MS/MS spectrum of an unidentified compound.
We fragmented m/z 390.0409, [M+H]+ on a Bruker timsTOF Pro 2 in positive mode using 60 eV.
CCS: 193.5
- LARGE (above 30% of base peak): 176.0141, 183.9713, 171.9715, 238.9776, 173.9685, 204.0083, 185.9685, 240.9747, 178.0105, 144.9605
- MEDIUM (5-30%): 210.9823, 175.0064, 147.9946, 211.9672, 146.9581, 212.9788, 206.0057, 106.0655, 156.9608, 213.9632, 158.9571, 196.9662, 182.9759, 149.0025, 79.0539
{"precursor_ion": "C18H14Cl2N3O3+", "fragments": "238.9776 C10H5Cl2N2O+; 210.9823 C9H5Cl2N2+; 175.0064 C9H4ClN2+; 144.9605 C6H3Cl2+; 106.0655 C7H8N+; 79.0539 C6H7+", "formula": "C18H13Cl2N3O3", "rdbe": "13", "smiles": "O=C(NC(C(=O)O)c1ccccc1)c1cnn(-c2ccc(Cl)cc2Cl)c1", "name": "2-{[1-(2,4-dichlorophenyl)-1H-pyrazol-4-yl]formamido}-2-phenylacetic acid"}
